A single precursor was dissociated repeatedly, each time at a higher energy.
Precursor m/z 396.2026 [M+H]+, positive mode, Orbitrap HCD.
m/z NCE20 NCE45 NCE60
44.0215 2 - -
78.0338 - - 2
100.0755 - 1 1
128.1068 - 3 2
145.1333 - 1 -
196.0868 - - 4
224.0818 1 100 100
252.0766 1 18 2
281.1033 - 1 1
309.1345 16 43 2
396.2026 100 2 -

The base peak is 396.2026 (C21H26N5O3+) when the collision energy is low and 224.0818 (C13H10N3O+) when it is high.
Fragment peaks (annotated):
309.1345 C17H17N4O2+; 252.0766 C14H10N3O2+; 224.0818 C13H10N3O+
Molecular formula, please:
C21H25N5O3
Structure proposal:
O=C(Cn1c(=O)n(-c2ccccc2)c2ncccc21)NCCCN1CCOCC1
Compound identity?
N-[3-(MORPHOLIN-4-YL)PROPYL]-2-{2-OXO-3-PHENYL-1H,2H,3H-IMIDAZO[4,5-B]PYRIDIN-1-YL}ACETAMIDE
